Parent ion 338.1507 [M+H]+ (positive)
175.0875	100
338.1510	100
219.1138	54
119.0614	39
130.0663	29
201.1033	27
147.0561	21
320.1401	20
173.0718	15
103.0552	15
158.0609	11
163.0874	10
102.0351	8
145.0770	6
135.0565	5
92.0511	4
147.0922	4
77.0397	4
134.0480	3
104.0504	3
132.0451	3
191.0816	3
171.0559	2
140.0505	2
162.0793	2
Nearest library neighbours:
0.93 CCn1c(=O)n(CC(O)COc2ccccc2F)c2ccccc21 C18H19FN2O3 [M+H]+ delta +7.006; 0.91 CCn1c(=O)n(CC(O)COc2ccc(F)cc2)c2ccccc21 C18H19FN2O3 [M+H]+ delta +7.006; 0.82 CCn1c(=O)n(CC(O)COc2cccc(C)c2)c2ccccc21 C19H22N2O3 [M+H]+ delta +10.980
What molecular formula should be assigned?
C19H19N3O3
What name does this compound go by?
4-[3-(3-ethyl-2-oxo-2,3-dihydro-1H-1,3-benzodiazol-1-yl)-2-hydroxypropoxy]benzonitrile
Translate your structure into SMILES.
CCn1c(=O)n(CC(O)COc2ccc(C#N)cc2)c2ccccc21
Instrument:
Bruker timsTOF Pro 2
Collision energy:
20/40/60 eV combined
CCS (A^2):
184.9
